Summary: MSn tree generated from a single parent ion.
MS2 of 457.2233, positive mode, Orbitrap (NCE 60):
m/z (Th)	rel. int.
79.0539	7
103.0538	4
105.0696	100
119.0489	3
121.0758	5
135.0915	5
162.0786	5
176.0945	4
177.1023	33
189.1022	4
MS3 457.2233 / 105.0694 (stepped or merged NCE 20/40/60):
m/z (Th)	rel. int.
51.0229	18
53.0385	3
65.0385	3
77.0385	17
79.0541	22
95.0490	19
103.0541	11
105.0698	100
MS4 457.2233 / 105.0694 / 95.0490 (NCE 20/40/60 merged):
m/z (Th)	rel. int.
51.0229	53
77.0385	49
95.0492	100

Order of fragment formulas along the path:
C27H29N4O3+, minus C19H20N4O3 gives C8H9+
In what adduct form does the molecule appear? [M+H]+. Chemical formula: C27H28N4O3. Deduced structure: c1cc(CNC(=O)c2cccc(CNC(=O)Nc3ccc4c(c3)CCC(=O)N4C)c2)ccc1C.
